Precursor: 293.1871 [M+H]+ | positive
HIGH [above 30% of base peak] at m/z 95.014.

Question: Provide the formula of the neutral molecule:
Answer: C16H24N2O3
Question: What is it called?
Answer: N-(1,4-dimethylcyclohexyl)-2-[(furan-3-yl)formamido]propanamide
Question: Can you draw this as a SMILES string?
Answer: C1(C)CCC(C)(NC(=O)C(C)NC(=O)c2ccoc2)CC1
Question: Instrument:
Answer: Bruker timsTOF Pro 2
Question: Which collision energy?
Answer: 60 eV
Question: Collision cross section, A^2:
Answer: 173.3
